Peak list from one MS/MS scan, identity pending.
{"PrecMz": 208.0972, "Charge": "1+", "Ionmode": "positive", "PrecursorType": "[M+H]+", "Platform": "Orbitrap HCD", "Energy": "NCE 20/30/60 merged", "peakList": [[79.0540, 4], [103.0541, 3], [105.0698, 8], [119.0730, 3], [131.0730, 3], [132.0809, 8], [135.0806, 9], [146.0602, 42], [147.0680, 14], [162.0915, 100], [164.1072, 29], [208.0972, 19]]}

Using [M+H]+, the arithmetic 208.0972 - 1.0073 gives 207.0899 Da for M.
How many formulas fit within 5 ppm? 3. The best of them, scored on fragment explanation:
C11H13NO3 +1.8 ppm, 100%
C9H15F2NS +2.9 ppm, 2%
C8H14FNO4 -3.7 ppm, 0%
The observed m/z 162.0915 matches C10H12NO+, which is contained in C11H13NO3 and absent from C9H15F2NS.
Result: C11H13NO3 explains the most MS/MS signal at +1.8 ppm, RDBE 6.
Annotated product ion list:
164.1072 C10H14NO+, loss of carbon dioxide (CO2)
162.0915 C10H12NO+, loss of formic acid (or H2O + CO) (CH2O2)
147.0680 C9H9NO+, loss of C2H5O2
146.0602 C9H8NO+, loss of C2H6O2
135.0806 C9H11O+, loss of C2H3NO2
132.0809 C9H10N+, loss of C2H4O3
105.0698 C8H9+, loss of C3H5NO3
103.0541 C8H7+, loss of C3H7NO3
79.0540 C6H7+, loss of C5H7NO3
Observed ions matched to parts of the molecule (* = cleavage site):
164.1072 *C1NCCc2c(OC)cccc21
162.0915 *C1NCCc2c(OC)cccc21
147.0680 *Oc1cccc2c1CCNC2*
146.0602 *Oc1cccc2c1CCNC2*
Spectrum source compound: C(=O)(O)C1NCCc2c(OC)cccc21, C11H13NO3.
